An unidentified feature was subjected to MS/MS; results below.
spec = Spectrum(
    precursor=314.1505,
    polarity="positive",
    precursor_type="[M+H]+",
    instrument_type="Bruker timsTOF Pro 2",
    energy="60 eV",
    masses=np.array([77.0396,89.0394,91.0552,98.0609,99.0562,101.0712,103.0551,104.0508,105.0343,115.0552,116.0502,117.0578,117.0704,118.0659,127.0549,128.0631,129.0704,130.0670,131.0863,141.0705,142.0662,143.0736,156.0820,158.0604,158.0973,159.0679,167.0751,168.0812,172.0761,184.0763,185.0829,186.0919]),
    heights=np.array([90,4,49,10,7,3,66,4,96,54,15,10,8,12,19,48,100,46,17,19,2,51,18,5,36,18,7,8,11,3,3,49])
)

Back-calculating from [M+H]+, 314.1505 - 1.0073 yields a neutral mass of 313.1432 Da.
Considering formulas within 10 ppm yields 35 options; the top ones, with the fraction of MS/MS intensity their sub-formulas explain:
C17H19N3O3 +1.9 ppm, 100%
C11H20N7O2P +5.2 ppm, 100%
C10H16FN9O2 +6.8 ppm, 100%
C15H18F3N3O +9.7 ppm, 99%
C12H17F2N7O -9.7 ppm, 100%
Tied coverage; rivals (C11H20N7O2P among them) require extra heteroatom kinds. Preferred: C17H19N3O3, +1.9 ppm, RDBE 10.
Explaining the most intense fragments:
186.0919 C12H12NO+, loss of C5H8N2O2
159.0679 C10H9NO+, loss of C7H11N2O2
158.0973 C11H12N+, loss of C6H8N2O3
156.0820 C11H10N+, loss of C6H10N2O3
143.0736 C10H9N+, loss of C7H11N2O3
130.0670 C9H8N+, loss of C8H12N2O3
118.0659 C8H8N+, loss of C9H12N2O3
116.0502 C8H6N+, loss of C9H14N2O3
77.0396 C6H5+, loss of C11H15N3O3; phenyl
These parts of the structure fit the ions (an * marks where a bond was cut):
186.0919 *CCCc1ncc(-c2ccccc2)o1
159.0679 *Cc1ncc(-c2ccccc2)o1
77.0396 *c1ccccc1
Solution: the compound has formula C17H19N3O3 and SMILES C(CC(=O)N1CCNC(=O)C1)Cc1ncc(-c2ccccc2)o1.
